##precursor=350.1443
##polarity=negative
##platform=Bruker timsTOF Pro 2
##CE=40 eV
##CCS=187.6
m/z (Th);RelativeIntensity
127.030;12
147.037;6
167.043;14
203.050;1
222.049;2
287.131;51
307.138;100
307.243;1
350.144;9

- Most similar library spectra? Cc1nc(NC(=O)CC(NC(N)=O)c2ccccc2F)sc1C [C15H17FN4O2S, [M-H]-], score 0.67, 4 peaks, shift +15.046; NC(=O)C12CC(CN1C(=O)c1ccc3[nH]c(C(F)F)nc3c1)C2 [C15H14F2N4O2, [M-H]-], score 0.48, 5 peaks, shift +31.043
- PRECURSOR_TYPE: [M-H]-
- Give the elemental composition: C16H19F2N5O2
- What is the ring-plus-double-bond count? 9
- What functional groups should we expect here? amide; urea; benzene ring; piperidine; imidazole
- Report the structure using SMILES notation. NC(=O)N1CCCC(CNC(=O)c2ccc3[nH]c(C(F)F)nc3c2)C1
